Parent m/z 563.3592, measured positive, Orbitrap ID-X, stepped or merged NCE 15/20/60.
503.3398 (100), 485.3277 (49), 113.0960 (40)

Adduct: [M+H]+
Neutral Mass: 562.3506
Formula: C32H50O8
Neutral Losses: C2H4O2 (acetic acid) to 503.3398
Class: Lipids and lipid-like molecules > Steroids and steroid derivatives > Cucurbitacins
Groups: ester, ketone, alcohol, steroid-type tetracycle
Smiles: CC(=O)OC(C)(C)CCC(=O)C(C)(O)C1C(O)CC2(C)C3CC=C4C(CC(O)C(O)C4(C)C)C3(C)C(=O)CC12C
Name: Cucurbitacin IIa
